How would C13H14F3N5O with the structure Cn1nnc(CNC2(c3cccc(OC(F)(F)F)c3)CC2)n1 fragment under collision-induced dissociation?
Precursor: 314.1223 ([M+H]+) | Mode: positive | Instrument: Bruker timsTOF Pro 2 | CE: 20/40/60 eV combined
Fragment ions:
++ (5-30%): m/z 201.0529 [C10H8F3O+]; 230.0791 [C11H11F3NO+]; 242.0774; 243.0866; 133.0465
+++ (30-100%): m/z 218.0796 [C10H11F3NO+]; 115.0551; 314.1231 [C13H15F3N5O+]
